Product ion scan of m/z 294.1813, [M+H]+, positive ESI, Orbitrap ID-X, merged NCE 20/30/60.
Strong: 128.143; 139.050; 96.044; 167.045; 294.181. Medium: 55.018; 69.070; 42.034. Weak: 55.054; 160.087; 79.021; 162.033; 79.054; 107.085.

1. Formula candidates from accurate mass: C15H23N3O3 (+0.3 ppm), C8H23N9OS (-2.1 ppm), C12H24FN3O4 (-3.6 ppm); 6 CHNOPSFCl formulas within 5 ppm
2. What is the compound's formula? C15H23N3O3
3. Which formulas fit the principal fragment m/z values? 139.050 C6H7N2O2+; 128.143 C8H18N+; 96.044 C5H6NO+
4. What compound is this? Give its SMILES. Cc1[nH]c(=O)[nH]c(=O)c1CC(=O)N1CC(C)CCCC1C
